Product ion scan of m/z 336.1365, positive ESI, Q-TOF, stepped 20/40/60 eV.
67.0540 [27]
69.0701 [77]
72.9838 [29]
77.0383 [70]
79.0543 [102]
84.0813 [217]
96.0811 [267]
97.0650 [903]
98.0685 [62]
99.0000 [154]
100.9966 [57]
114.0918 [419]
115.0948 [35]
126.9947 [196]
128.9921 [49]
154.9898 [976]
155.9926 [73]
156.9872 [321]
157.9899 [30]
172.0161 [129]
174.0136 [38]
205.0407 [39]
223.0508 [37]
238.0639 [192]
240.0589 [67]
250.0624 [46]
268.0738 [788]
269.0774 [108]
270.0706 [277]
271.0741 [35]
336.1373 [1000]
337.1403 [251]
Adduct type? [M+H-CH3OH]+. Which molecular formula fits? C19H26ClNO4. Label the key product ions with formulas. 268.0738 C13H15ClNO3+, 154.9898 C7H4ClO2+, 114.0918 C6H12NO+, 97.0650 C6H9O+, 96.0811 C6H10N+. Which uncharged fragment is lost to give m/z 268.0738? C5H8. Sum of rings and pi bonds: 7. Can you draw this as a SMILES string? O(C)C1(CNC(=O)c2cc(Cl)ccc2OC2CCCC2)CCOCC1.
